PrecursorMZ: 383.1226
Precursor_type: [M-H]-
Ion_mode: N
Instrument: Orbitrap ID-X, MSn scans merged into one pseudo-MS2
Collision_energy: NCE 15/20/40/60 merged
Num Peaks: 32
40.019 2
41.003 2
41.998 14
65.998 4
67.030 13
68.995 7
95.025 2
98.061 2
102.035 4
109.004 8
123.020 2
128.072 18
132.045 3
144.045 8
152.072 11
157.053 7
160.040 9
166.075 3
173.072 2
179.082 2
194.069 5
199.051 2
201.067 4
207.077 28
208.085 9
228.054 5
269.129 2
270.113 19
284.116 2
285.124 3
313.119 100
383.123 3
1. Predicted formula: C18H19F3N2O4
2. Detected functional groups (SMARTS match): amide; alcohol; benzene ring; trifluoromethyl
3. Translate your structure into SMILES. C1CC(c2nc(C(=O)NCC(O)(c3ccccc3)C(F)(F)F)co2)CCO1
